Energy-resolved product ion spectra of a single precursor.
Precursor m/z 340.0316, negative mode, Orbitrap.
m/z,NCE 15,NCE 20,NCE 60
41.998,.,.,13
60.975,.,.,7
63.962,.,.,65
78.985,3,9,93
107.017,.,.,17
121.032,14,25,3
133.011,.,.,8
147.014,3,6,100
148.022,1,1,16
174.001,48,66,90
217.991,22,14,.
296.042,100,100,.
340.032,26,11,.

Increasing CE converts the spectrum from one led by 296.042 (C13H14NO3S2-) to one led by 147.014 (C8H5NS-).
Selected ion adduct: [M-H]-
Major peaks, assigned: 296.042 C13H14NO3S2-, 217.991 C10H4NO3S-, 174.001 C9H4NOS-, 148.022 C8H6NS-, 147.014 C8H5NS-, 121.032 C4H9O2S-, 107.017 C3H7O2S-, 78.985 CH3O2S-
Formula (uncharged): C14H15NO5S2
Write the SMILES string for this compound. CC(C)S(=O)(=O)CC(=O)Nc1ccc2sc(C(=O)O)cc2c1
